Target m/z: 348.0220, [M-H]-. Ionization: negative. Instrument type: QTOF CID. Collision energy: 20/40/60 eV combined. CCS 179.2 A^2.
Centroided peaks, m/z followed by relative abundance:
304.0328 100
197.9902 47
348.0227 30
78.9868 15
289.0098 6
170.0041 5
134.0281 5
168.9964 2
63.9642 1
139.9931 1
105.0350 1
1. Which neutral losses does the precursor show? CO2 (carbon dioxide) to 304.0328
2. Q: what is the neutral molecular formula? C12H15NO7S2
3. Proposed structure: COc1cc(C(=O)O)ccc1S(=O)(=O)N1CCS(=O)(=O)CC1
4. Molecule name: 4-[(1,1-dioxo-1lambda6-thiomorpholin-4-yl)sulfonyl]-3-methoxybenzoic acid
